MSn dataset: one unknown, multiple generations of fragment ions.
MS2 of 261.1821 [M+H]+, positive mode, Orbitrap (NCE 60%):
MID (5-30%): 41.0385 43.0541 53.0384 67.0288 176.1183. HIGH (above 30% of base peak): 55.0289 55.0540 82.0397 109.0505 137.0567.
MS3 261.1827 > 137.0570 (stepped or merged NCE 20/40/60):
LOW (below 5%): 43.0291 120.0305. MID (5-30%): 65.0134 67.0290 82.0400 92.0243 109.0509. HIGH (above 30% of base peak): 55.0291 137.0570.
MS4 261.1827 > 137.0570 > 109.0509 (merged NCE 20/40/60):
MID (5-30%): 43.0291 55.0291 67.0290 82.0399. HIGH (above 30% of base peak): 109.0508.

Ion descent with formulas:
C13H21N6+ -(C9H16)-> C4H5N6+ -(N2)-> C4H5N4+
FORMULA	C13H20N6
SMILES	CCC(CC)Nc1ncnc2c1nnn2CC1CC1
